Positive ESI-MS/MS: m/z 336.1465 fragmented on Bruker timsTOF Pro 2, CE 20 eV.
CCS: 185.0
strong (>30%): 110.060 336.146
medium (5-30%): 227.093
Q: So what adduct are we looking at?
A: [M+H]+
Q: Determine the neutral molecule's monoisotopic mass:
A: 335.1382
Q: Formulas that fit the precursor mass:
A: C18H17N5O2 (+3.0 ppm), C10H18F5N5O2 (+3.5 ppm), C17H21NO6 (+7.0 ppm); 47 CHNOPSFCl formulas within 10 ppm
Q: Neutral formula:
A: C18H17N5O2
Q: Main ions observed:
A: 227.093 C12H11N4O+; 110.060 C6H8NO+
Q: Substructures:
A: benzene ring, pyrazole, pyrimidine
Q: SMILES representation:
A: Cc1ccccc1-n1ncc2c(=O)n(Cc3nc(C)c(C)o3)cnc21
